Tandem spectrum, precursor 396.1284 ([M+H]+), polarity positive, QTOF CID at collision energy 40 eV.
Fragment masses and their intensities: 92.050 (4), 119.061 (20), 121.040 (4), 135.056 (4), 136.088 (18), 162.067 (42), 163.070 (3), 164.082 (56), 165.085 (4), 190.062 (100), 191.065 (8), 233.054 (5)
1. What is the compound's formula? C17H16F3N5O3
2. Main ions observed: 233.054 C9H8F3N2O2+
3. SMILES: Cn1nc(-c2ccco2)cc1NC(=O)NCc1ccc(OCC(F)(F)F)nc1
